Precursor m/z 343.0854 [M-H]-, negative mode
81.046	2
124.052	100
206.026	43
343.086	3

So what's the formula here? C14H15F3N4OS
Formula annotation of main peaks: 206.026 C8H7F3NS-, 124.052 C5H6N3O-
Any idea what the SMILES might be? O=C(Cc1ccn[nH]1)N1CCCC(c2nc(C(F)(F)F)cs2)C1
Give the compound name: 2-(1H-pyrazol-5-yl)-1-{3-[4-(trifluoromethyl)-1,3-thiazol-2-yl]piperidin-1-yl}ethan-1-one
Instrument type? Bruker timsTOF Pro 2
Which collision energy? 20 eV
Collision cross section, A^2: 172.8
